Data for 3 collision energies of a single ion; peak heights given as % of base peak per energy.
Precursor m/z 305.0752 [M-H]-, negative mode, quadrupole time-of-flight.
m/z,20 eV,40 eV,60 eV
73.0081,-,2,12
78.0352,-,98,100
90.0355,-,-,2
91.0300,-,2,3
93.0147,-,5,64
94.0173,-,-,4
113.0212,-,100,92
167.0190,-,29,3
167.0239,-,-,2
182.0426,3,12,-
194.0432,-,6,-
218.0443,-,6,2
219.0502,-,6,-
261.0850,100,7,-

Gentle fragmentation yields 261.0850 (C14H11F2N2O-) as the main ion, while stronger fragmentation makes 78.0352 (C5H4N-) the main ion.
Major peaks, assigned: 261.0850 C14H11F2N2O-; 182.0426 C9H6F2NO-; 167.0190 C8H3F2NO-; 113.0212 C6H3F2-; 93.0147 C6H2F-; 78.0352 C5H4N-; 73.0081 C6H-. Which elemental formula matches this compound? C15H12F2N2O3. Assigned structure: CC(NC(=O)c1cccc(C(=O)O)n1)c1ccc(F)c(F)c1. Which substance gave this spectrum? 6-{[1-(3,4-difluorophenyl)ethyl]carbamoyl}pyridine-2-carboxylic acid.
